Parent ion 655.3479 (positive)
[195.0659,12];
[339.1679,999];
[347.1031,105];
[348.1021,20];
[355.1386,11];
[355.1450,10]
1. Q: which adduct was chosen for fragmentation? [2M+Na]+
2. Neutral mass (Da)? 316.1787
3. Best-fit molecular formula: C18H24N2O3
4. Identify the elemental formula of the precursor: C36H48N4NaO6+
5. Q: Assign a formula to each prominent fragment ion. 339.1679 C18H24N2NaO3+
6. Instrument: Bruker timsTOF Pro 2
7. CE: stepped 20/40/60 eV
8. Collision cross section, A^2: 246.0
